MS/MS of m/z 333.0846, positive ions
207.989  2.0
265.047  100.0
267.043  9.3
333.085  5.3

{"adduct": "[M+H]+", "candidate_formulas": "C7H18ClFN8S2 (+1.5 ppm), C15H16N4OS2 (+2.3 ppm), C11H16ClF3N2O4 (+6.8 ppm); 92 CHNOPSFCl formulas within 10 ppm", "formula": "C15H16N4OS2", "smiles": "Cc1nc(-c2ccsc2)sc1C(=O)NC(C)Cn1ccnc1", "instrument": "Bruker timsTOF Pro 2", "collision_energy": "20 eV", "ccs": "183.4"}
